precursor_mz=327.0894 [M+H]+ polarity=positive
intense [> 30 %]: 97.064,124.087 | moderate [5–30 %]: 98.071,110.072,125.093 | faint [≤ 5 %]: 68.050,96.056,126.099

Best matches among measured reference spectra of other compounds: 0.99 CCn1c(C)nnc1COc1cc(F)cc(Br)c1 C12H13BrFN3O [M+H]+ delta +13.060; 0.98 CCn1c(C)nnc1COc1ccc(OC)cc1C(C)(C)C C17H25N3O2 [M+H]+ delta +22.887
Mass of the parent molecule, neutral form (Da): 326.0813
Assigned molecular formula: C14H13F3N4S
Functional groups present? nitrile; thioether; benzene ring; trifluoromethyl
Write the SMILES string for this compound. CCn1c(C)nnc1CSc1ccc(C#N)c(C(F)(F)F)c1
Instrument: Bruker timsTOF Pro 2
Which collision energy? 60 eV
Collision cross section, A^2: 170.1
